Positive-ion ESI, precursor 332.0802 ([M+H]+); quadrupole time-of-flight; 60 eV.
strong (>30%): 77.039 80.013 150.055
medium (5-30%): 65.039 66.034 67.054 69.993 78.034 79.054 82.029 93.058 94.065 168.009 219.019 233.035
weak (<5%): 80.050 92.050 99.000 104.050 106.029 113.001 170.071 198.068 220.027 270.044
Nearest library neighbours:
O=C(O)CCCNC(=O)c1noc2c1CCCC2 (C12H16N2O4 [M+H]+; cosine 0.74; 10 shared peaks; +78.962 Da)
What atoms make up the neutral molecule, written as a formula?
C16H14ClN3O3
Diagnostic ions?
77.039 = phenyl
Structure, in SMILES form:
COc1c(Cl)cccc1-c1noc(-c2noc3c2CCCC3)n1
